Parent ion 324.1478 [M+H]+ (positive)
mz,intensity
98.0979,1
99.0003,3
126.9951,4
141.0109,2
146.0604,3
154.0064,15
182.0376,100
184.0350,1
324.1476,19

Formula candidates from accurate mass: C16H22ClN3O2 (+1.5 ppm), C15H22N3O3P (+2.0 ppm), C13H22FNO7 (+7.7 ppm), C13H26ClN3O2S (-9.0 ppm), C9H21N7O4S (+9.1 ppm); 36 CHNOPSFCl formulas within 10 ppm. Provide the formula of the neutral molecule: C16H22ClN3O2. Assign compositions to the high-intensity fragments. 182.0376 C9H9ClNO+, 154.0064 C7H5ClNO+, 126.9951 C6H4ClO+. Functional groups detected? amide, primary amine, aniline nitrogen, benzene ring, piperidine, aryl chloride. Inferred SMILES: CC1CC(N)CCN1C(=O)CN1CCOc2ccc(Cl)cc21. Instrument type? Bruker timsTOF Pro 2. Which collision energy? stepped 20/40/60 eV. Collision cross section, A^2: 177.2.
